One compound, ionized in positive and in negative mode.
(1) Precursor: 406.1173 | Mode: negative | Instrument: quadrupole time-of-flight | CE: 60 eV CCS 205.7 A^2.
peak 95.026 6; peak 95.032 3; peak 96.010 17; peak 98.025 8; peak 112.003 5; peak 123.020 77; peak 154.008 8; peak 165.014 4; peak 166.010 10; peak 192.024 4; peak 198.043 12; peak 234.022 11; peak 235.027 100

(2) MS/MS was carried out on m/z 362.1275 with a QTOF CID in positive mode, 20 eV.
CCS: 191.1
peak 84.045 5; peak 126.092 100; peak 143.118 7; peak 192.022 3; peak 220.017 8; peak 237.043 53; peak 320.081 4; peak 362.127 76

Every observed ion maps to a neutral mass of 361.1191 from 406.1173 as [M+HCOO]-, 361.1202 from 362.1275 as [M+H]+.
{"formula": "C18H20ClN3O3", "fragments": "from the [M+HCOO]- precursor, 235.027 C11H8ClN2O2-; 123.020 C5H3N2O2-; 98.025 C4H4NO2-; 96.010 C4H2NO2-; 95.026 C4H3N2O-", "smiles": "CC(C)N1CC(NC(=O)Cc2coc(-c3ccc(Cl)cc3)n2)CC1=O"}
